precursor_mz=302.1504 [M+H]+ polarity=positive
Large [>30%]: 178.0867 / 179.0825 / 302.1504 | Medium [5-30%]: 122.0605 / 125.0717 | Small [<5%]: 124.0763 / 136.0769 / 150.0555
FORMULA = C16H19N3O3
PRECURSOR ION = C16H20N3O3+
FRAGMENTS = 179.0825 C9H11N2O2+, 178.0867 C10H12NO2+, 150.0555 C8H8NO2+, 125.0717 C6H9N2O+, 122.0605 C7H8NO+
SMILES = COc1ccc(NC(=O)CCn2cnc(C)c(C)c2=O)cc1
INSTRUMENT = Bruker timsTOF Pro 2
COLLISION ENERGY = 20 eV
CCS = 176.2
